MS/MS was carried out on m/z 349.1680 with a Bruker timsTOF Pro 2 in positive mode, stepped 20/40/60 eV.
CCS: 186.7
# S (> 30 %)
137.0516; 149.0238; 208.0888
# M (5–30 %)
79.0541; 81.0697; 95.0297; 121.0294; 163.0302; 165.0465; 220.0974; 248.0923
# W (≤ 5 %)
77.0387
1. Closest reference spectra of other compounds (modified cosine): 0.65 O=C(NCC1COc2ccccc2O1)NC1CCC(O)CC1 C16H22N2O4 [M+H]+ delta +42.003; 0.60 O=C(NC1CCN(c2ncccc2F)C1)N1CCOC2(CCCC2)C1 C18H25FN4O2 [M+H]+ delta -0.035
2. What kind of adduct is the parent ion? [M+H]+
3. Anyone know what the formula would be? C17H21FN4O3
4. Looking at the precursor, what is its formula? C17H22FN4O3+
5. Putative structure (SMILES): CC(NC(=O)NC1CC(O)C1(C)C)c1nc(-c2cccc(F)c2)no1
